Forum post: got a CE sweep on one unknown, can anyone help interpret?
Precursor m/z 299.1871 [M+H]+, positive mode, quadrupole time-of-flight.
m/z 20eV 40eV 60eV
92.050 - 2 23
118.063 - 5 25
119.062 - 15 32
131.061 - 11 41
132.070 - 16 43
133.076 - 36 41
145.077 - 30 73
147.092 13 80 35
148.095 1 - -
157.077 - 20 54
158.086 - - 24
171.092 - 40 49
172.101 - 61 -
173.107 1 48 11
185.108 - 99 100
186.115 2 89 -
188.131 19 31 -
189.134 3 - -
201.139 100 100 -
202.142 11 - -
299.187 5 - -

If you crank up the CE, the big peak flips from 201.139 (C13H17N2+) to 185.108 (C12H13N2+).
- Assign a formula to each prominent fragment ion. 201.139 C13H17N2+, 188.131 C12H16N2+, 186.115 C12H14N2+, 185.108 C12H13N2+, 173.107 C11H13N2+, 172.101 C11H12N2+, 171.092 C11H11N2+, 157.077 C10H9N2+
- What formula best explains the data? C17H22N4O
- Compound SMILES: CCc1nnc(CN2CCN(CC3CC3)c3ccccc32)o1
